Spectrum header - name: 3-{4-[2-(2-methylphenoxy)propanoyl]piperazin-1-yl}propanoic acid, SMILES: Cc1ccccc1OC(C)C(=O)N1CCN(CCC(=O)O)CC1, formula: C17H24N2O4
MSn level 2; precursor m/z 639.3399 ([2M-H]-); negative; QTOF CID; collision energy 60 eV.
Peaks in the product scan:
107.050:52[C7H7O-] 133.066:5[C9H9O-] 141.104:6[C7H13N2O-] 157.098:7[C7H13N2O2-] 161.060:97[C10H9O2-] 175.124:4[C11H15N2-] 211.108:4 319.165:100
Collision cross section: 247.8
